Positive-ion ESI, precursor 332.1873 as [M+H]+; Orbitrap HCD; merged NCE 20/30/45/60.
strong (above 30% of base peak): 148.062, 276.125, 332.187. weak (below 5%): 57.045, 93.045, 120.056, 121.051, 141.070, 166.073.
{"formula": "C20H21N5", "smiles": "CC(C)(C)n1nc(Cc2cccc3ccccc23)c2c(N)ncnc21"}
